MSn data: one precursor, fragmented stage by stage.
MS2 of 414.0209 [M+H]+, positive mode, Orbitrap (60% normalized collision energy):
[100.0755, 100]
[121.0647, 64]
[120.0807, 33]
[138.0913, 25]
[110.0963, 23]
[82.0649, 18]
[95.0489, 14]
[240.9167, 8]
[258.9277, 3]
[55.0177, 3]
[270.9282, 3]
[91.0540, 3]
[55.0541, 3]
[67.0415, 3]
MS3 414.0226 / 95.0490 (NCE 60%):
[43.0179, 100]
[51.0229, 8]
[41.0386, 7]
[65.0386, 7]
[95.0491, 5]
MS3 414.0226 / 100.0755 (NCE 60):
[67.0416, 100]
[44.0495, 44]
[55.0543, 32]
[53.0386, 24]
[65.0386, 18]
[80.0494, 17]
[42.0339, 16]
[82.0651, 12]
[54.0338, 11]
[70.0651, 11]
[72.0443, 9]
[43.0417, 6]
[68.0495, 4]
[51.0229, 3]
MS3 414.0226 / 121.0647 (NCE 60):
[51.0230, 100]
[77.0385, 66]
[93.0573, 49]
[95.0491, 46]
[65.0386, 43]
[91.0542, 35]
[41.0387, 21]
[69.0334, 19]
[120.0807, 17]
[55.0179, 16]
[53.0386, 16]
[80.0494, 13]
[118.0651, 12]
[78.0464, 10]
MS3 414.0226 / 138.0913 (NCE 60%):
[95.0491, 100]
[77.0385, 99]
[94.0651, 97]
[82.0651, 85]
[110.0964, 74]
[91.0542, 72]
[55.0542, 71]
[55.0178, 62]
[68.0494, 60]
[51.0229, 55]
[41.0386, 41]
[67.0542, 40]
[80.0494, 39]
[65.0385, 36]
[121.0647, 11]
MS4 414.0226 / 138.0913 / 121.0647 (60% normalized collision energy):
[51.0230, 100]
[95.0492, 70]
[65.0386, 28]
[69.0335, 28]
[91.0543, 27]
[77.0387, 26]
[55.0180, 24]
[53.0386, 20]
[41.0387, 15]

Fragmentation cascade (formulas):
C16H18BrClN3O3+, minus C10H11BrClN3O2 gives C6H7O+
C16H18BrClN3O3+, minus C11H8BrClN2O2 gives C5H10NO+
C16H18BrClN3O3+, minus C8H9BrClN3O2 gives C8H9O+
C16H18BrClN3O3+, minus C8H6BrClN2O2 gives C8H12NO+, minus H3N gives C8H9O+
1. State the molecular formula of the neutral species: C16H17BrClN3O3
2. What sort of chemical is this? Benzodiazines
3. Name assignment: Halofuginone
4. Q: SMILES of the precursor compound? O=C(CC1NCCCC1O)Cn1cnc2cc(Br)c(Cl)cc2c1=O
